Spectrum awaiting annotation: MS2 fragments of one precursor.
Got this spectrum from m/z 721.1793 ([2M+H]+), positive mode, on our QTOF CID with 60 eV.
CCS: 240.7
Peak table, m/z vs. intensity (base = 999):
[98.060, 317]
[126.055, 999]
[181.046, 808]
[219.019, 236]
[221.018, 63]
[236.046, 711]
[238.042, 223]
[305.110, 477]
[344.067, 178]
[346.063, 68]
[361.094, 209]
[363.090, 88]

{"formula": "C16H16ClF3N2O2", "smiles": "O=C1CC(C(=O)NC2(c3cc(C(F)(F)F)ccc3Cl)CC2)CCN1", "name": "N-{1-[2-chloro-5-(trifluoromethyl)phenyl]cyclopropyl}-2-oxopiperidine-4-carboxamide"}
